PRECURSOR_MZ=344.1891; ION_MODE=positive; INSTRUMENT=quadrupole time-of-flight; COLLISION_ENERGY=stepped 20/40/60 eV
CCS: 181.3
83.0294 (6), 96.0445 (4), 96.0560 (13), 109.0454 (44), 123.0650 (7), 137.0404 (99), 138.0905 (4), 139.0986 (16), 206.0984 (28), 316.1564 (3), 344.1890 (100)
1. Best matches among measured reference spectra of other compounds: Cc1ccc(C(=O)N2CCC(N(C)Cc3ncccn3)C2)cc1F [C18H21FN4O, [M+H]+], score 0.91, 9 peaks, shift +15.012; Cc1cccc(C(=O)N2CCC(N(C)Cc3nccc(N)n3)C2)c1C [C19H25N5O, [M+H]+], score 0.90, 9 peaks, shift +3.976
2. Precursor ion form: [M+H]+
3. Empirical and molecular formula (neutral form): C18H22FN5O
4. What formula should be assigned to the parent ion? C18H23FN5O+
5. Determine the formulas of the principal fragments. 206.0984 C12H13FNO+, 137.0404 C8H6FO+, 123.0650 C5H7N4+, 109.0454 C7H6F+, 96.0560 C4H6N3+
6. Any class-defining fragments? 109.0454 = fluorobenzyl
7. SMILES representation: Cc1cc(C(=O)N2CCC(N(C)Cc3nccc(N)n3)C2)ccc1F
